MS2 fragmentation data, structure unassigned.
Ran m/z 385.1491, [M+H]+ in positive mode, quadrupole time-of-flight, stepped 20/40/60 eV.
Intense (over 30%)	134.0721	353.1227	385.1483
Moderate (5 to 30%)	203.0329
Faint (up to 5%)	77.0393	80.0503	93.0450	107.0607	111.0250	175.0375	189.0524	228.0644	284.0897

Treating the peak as [M+H]+ leaves a neutral of 385.1491 - 1.0073 = 384.1418 Da.
Mass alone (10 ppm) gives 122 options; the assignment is C17H19F3N4O3, error +2.3 ppm, RDBE 9.
Proposed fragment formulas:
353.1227 C16H16F3N4O2+, loss of methanol (CH4O)
203.0329 C9H6F3O2+, loss of C8H14N4O
175.0375 C8H6F3O+, loss of C9H14N4O2
Here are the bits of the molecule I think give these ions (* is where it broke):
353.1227 *Cc1nc2n(n1)CC(NC(=O)c1cccc(OCC(F)(F)F)c1)CC2
203.0329 *C(=O)c1cccc(OCC(F)(F)F)c1
175.0375 *c1cccc(OCC(F)(F)F)c1
The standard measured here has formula C17H19F3N4O3 and structure COCc1nc2n(n1)CC(NC(=O)c1cccc(OCC(F)(F)F)c1)CC2.
